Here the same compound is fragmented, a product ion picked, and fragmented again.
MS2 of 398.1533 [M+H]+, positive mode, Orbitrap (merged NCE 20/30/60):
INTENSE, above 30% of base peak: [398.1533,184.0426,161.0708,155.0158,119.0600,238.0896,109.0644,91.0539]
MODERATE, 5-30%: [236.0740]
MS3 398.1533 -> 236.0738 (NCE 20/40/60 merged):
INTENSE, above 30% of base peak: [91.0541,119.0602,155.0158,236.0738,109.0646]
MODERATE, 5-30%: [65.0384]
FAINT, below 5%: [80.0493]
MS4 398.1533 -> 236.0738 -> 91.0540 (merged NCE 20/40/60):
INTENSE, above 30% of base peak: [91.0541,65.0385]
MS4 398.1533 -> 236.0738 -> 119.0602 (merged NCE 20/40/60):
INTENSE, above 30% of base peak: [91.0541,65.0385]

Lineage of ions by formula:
C21H24N3O3S+ -(C9H10N2O)-> C12H14NO2S+ -(C5H7NO2S)-> C7H7+
- Which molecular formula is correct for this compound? C21H23N3O3S
- Exam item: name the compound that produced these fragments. 6-METHYL-3-[1-(4-METHYLBENZENESULFONYL)PIPERIDIN-4-YL]-3,4-DIHYDROQUINAZOLIN-4-ONE
- Structure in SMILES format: Cc1ccc(S(=O)(=O)N2CCC(n3cnc4ccc(C)cc4c3=O)CC2)cc1
